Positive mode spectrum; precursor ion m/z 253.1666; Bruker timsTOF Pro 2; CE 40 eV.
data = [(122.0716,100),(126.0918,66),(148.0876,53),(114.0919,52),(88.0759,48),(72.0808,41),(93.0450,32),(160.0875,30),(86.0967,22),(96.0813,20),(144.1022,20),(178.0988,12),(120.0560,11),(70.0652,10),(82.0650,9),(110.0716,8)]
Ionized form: [M+H]+. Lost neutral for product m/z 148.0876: C4H11NO2. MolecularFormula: C12H20N4O2. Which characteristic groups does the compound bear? alcohol, tertiary amine, aniline nitrogen, morpholine, pyrimidine. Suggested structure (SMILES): Cc1cnc(NCC2(CO)COCCN2C)nc1.
